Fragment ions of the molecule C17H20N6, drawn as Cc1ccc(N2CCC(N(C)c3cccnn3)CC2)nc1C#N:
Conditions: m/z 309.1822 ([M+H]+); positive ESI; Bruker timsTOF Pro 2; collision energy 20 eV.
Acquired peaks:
dominant: 200.119; 146.072; 309.182
intermediate: 198.103
minor: 110.072
CCS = 172.5
